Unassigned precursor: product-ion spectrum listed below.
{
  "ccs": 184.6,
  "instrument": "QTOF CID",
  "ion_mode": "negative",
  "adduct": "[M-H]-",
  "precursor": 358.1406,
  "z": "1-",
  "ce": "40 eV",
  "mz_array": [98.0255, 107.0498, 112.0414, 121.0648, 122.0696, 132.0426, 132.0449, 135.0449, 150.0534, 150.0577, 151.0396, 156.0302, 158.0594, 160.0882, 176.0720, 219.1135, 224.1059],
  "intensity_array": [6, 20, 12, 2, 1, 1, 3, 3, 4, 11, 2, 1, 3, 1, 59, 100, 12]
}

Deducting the [M-H]- adduct from the precursor gives 358.1406 + 1.0073 = 359.1479 Da.
Only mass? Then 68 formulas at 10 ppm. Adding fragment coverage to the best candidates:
C18H21N3O5 -0.7 ppm, 100%
C13H22ClN7O3 +1.7 ppm, 100%
C12H22N7O4P +2.2 ppm, 100%
C11H21N9O3S -2.6 ppm, 100%
C11H18FN9O4 +3.6 ppm, 100%
Rather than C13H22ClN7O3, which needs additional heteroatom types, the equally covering C18H21N3O5 is selected (-0.7 ppm, RDBE 10).
Fragments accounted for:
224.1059 C10H14N3O3-, loss of C8H6O2
219.1135 C12H15N2O2-, loss of C6H5NO3
176.0720 C10H10NO2-, loss of C8H10N2O3
150.0577 C8H8NO2-, loss of C10H12N2O3
112.0414 C5H6NO2-, loss of C13H14N2O3
107.0498 C7H7O-, loss of C11H13N3O4
98.0255 C4H4NO2-, loss of C14H16N2O3
Possible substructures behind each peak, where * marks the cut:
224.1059 *N1CCN(C(=O)CN2C(=O)CCC2=O)CC1
219.1135 *N1CCN(C(=O)c2ccc(C)cc2O)CC1
150.0577 *N(*)C(=O)c1ccc(C)cc1O
112.0414 *CN1C(=O)CCC1=O
Compound: 1-{2-[4-(2-hydroxy-4-methylbenzoyl)piperazin-1-yl]-2-oxoethyl}pyrrolidine-2,5-dione. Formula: C18H21N3O5. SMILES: Cc1ccc(C(=O)N2CCN(C(=O)CN3C(=O)CCC3=O)CC2)c(O)c1.
